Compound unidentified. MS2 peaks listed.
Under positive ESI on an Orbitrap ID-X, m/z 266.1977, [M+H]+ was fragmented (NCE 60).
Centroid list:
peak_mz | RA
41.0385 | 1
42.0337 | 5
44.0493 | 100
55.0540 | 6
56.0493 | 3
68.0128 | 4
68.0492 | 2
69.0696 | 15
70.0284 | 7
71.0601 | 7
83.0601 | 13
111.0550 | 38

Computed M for [M+H]+: 266.1977 - 1.0073 = 265.1904
Against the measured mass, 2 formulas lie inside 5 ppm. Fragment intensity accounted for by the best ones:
C13H23N5O +0.6 ppm, 100%
C10H24FN5O2 -3.7 ppm, 68%
C13H23N5O (+0.6 ppm, RDBE 5) gives the best fit to the product ions.
Fragment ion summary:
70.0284 C3H4NO+, loss of C10H20N4
69.0696 C5H9+, loss of C8H15N5O
68.0128 C3H2NO+, loss of C10H22N4
56.0493 C3H6N+, loss of C10H18N4O
55.0540 C4H7+, loss of C9H17N5O
44.0493 C2H6N+, loss of C11H18N4O
42.0337 C2H4N+, loss of C11H20N4O
Substructures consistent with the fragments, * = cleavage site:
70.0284 *CCNC(*)=O
69.0696 *CCCCC*
68.0128 *CCNC(*)=O
Identity: 1-(2-aminoethyl)-N-(2-cyclohexylethyl)-1H-1,2,3-triazole-4-carboxamide, C13H23N5O, structure NCCn1cc(C(=O)NCCC2CCCCC2)nn1.
